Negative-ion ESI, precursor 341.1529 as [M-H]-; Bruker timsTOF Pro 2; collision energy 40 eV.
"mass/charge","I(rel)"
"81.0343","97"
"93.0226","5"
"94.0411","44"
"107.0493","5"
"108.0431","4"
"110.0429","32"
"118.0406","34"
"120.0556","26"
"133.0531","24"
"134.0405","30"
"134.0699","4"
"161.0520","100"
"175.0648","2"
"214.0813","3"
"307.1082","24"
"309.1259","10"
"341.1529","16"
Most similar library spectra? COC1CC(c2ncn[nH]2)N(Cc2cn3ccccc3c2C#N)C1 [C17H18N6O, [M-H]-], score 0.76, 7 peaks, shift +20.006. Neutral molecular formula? C17H19FN6O. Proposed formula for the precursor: C17H18FN6O-. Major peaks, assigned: 161.0520 C9H6FN2-, 120.0556 C6H6N3-, 118.0406 C6H4N3-, 94.0411 C4H4N3-, 81.0343 C5H5O-. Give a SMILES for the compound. COC1CC(c2ncn[nH]2)N(Cc2ccn(-c3ccc(F)cc3)n2)C1.
